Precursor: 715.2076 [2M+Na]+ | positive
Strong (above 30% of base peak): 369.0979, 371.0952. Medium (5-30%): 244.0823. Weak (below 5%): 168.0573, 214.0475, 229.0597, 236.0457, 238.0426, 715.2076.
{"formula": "C18H19ClN2O3", "precursor_ion": "C36H38Cl2N4NaO6+", "rdbe": "10", "name": "2-{[(2-chlorophenyl)methyl](methyl)amino}-N-(4-methoxybenzoyl)acetamide", "smiles": "COc1ccc(C(=O)NC(=O)CN(C)Cc2ccccc2Cl)cc1", "instrument": "Bruker timsTOF Pro 2", "collision_energy": "stepped 20/40/60 eV", "ccs": "277.0"}
